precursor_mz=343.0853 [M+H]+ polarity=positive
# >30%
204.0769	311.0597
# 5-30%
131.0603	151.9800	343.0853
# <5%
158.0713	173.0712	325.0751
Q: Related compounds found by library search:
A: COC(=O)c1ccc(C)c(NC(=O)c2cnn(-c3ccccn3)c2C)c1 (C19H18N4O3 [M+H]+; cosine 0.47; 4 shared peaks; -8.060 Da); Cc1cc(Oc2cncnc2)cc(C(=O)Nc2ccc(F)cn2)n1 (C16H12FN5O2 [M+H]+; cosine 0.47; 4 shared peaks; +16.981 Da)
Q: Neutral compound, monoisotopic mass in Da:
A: 342.0787
Q: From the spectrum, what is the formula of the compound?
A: C16H14N4O3S
Q: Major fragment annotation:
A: 311.0597 C15H11N4O2S+, 158.0713 C9H8N3+, 151.9800 C6H2NO2S+
Q: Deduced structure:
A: COC(=O)c1sccc1NC(=O)c1ncn(-c2ccc(C)cc2)n1
Q: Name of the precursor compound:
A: methyl 3-({[1-(4-methylphenyl)-1H-1,2,4-triazol-3-yl]carbonyl}amino)-2-thiophenecarboxylate
Q: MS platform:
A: Orbitrap ID-X
Q: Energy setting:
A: merged NCE 15/20/60
